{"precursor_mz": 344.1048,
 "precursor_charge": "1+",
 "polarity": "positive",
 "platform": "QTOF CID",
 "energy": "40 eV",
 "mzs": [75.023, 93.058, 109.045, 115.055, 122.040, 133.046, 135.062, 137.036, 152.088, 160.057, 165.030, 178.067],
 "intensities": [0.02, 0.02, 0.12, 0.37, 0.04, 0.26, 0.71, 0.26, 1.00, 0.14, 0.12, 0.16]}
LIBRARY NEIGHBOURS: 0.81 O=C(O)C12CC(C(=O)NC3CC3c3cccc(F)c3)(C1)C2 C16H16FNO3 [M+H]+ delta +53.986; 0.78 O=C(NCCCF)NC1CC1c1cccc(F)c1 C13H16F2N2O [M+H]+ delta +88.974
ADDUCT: [M+H]+
FORMULA: C17H14FN3O4
FRAGMENTS: 178.067 C10H9FNO+, 160.057 C10H7FN+, 152.088 C9H11FN+, 135.062 C9H8F+, 133.046 C9H6F+
SMILES: O=C(Nc1cccc([N+](=O)[O-])c1)C(=O)NC1(c2cccc(F)c2)CC1
